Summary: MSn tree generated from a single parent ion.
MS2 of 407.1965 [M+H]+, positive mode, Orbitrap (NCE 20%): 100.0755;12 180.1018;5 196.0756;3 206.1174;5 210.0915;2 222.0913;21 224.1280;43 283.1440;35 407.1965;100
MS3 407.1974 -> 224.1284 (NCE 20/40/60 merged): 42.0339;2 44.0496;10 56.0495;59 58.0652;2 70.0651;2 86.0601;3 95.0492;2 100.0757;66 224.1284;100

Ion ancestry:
C24H27N2O4+ -(C12H9NO)-> C12H18NO3+
{"formula": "C24H26N2O4", "smiles": "c12ccccc1c1c(OCC(O)CNCCOc3ccccc3OC)cccc1[nH]2", "name": "carvedilol"}
